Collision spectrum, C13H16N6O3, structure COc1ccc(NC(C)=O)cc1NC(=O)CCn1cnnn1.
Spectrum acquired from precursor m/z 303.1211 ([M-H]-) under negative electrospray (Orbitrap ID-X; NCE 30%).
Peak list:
69.0200 62 CHN4-
164.0581 42
179.0815 100
233.0923 2 C12H13N2O3-
275.1139 3
